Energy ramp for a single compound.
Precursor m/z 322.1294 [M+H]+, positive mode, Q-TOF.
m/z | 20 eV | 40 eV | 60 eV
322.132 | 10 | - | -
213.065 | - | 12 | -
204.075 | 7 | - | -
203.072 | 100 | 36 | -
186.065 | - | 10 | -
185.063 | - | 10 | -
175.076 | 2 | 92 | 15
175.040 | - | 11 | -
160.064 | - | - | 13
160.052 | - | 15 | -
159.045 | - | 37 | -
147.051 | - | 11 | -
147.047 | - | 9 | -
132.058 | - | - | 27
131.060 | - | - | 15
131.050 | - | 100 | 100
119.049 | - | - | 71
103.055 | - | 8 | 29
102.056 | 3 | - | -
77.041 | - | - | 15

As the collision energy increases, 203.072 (C12H11O3+) gives way to 131.050 (C9H7O+) as the dominant ion.
For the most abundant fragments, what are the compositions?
203.072 C12H11O3+; 175.076 C11H11O2+; 175.040 C10H7O3+; 160.052 C10H8O2+; 159.045 C10H7O2+; 132.058 C9H8O+; 131.060 C5H9NO3+; 131.050 C9H7O+
Predicted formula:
C16H19NO6
What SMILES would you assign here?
CC(O)(CNC(=O)C1CC1c1ccc2c(c1)OCCO2)C(=O)O
